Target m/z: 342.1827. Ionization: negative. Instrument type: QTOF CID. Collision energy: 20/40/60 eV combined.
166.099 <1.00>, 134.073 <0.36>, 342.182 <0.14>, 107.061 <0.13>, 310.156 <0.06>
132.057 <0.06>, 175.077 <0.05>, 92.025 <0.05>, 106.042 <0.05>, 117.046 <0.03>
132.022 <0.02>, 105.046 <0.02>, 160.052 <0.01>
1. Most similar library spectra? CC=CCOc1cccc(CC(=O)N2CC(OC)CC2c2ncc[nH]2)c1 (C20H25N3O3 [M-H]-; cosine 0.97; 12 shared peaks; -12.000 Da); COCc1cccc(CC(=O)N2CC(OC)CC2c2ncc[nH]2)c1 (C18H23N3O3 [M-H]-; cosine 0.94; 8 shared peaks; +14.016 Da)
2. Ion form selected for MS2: [M-H]-
3. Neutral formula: C19H25N3O3
4. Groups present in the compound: amide; methoxy; benzene ring; pyrrolidine; imidazole
5. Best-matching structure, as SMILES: CCCOc1cccc(CC(=O)N2CC(OC)CC2c2ncc[nH]2)c1
